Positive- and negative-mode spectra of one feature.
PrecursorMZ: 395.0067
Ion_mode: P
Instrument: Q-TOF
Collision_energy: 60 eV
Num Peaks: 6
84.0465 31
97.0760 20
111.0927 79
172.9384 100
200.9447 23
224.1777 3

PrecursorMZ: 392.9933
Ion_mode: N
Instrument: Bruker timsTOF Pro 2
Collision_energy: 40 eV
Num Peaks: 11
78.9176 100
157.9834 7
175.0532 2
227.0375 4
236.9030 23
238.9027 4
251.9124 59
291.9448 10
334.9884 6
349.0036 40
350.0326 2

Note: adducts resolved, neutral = 393.9994 from 395.0067 as [M+H]+; 394.0006 from 392.9933 as [M-H]-.
- Formula: C13H16BrFN2O4S
- Fragmentation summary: from the [M+H]+ precursor, 111.0927 C6H11N2+, 97.0760 C5H9N2+
- Give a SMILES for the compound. C1CC(NS(=O)(=O)c2ccc(F)c(Br)c2)CCN1CC(=O)O
